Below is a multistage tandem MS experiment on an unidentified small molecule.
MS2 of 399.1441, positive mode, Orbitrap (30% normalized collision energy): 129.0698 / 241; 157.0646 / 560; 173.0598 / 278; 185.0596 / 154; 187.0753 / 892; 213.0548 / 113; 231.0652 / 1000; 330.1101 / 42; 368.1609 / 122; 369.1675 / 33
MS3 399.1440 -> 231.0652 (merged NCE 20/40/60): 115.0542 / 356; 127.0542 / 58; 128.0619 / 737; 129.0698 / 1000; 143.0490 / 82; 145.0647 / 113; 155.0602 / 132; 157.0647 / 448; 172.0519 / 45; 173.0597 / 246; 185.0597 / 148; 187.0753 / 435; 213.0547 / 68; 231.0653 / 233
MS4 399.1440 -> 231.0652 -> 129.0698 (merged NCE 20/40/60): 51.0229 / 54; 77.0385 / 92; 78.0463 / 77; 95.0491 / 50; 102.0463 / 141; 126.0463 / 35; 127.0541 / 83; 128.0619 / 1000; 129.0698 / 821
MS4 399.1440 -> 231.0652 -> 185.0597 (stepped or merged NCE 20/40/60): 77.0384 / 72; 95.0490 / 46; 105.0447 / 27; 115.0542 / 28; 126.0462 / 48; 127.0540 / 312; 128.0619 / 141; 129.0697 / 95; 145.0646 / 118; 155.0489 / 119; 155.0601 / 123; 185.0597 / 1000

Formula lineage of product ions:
C22H23O7+ -(C9H12O3)-> C13H11O4+ -(C3H2O4)-> C10H9+
C22H23O7+ -(C9H12O3)-> C13H11O4+ -(CH2O2)-> C12H9O2+
- In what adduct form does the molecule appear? [M+H]+
- From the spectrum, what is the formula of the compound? C22H22O7
- What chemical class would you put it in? Lignans, neolignans and related compounds > Lignan lactones
- Proposed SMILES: c12cc3c(cc1C(c1cc(OC)c(OC)c(OC)c1)C1C(=O)OCC1C2)OCO3
- Name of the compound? Deoxypodophyllotoxin
